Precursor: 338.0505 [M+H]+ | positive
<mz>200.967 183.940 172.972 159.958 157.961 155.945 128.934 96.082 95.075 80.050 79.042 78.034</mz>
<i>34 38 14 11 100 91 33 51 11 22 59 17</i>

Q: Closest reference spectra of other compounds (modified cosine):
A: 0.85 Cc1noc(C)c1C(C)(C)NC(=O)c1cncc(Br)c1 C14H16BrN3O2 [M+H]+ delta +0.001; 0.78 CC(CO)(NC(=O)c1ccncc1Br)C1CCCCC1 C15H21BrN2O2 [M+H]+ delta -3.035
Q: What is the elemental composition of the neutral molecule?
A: C14H16BrN3O2
Q: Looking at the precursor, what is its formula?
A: C14H17BrN3O2+
Q: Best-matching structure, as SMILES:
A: Cc1noc(C)c1C(C)(C)NC(=O)c1ccncc1Br
Q: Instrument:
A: Bruker timsTOF Pro 2
Q: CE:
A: 60 eV
Q: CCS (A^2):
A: 168.8
